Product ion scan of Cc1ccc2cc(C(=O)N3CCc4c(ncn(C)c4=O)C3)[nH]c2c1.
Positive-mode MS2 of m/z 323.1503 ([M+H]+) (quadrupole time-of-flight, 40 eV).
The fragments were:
large [>30%]: 192.077 [C9H10N3O2+] / 158.061 [C10H8NO+] / 149.072 [C8H9N2O+] / 92.050
medium [5-30%]: 151.051 / 130.066 [C9H8N+] / 123.056 [C6H7N2O+] / 108.045 [C6H6NO+] / 103.055 / 80.050 / 65.039
small [<5%]: 166.099 [C8H12N3O+] / 164.081 [C8H10N3O+] / 121.077 [C7H9N2+] / 107.061 [C6H7N2+] / 93.045 [C5H5N2+]
Collision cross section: 181.7
